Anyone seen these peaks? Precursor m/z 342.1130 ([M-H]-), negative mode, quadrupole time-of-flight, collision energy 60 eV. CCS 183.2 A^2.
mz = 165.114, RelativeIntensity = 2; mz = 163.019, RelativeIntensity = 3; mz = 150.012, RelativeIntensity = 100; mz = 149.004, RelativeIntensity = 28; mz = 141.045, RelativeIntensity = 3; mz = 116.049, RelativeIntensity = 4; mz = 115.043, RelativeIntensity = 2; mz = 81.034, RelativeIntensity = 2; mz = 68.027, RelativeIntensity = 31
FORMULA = C17H18ClN5O
PRECURSOR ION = C17H17ClN5O-
FRAGMENTS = 150.012 C8H5ClN-, 149.004 C8H4ClN-, 116.049 C8H6N-, 68.027 C2H2N3-
SMILES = O=C(c1[nH]c2ccccc2c1Cl)N1CCC(Cn2cncn2)CC1
NAME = 3-chloro-2-{4-[(1H-1,2,4-triazol-1-yl)methyl]piperidine-1-carbonyl}-1H-indole
